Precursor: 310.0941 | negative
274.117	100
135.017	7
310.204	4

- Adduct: [M+Cl]-
- Molecular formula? C12H16F3N3O
- Give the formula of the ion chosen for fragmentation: C12H16ClF3N3O-
- Which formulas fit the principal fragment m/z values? 274.117 C12H15F3N3O-, 135.017 C4H2F3N2-
- Canonical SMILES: CC(C)C1CC(NC(=O)c2[nH]ncc2C(F)(F)F)C1
- Instrument: Orbitrap ID-X
- Collision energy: 20% (normalized)
